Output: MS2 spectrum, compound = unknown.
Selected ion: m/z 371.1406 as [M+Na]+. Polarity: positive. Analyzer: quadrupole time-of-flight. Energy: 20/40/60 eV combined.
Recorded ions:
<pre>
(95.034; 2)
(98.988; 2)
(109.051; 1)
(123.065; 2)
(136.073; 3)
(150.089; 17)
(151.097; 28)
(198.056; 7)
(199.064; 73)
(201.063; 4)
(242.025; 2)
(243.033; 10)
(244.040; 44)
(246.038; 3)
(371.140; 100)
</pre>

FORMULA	C18H24N2O3S
SMILES	C(=O)(NC(C)(C)C)C(C)S(=O)Cc1coc(-c2ccc(C)cc2)n1
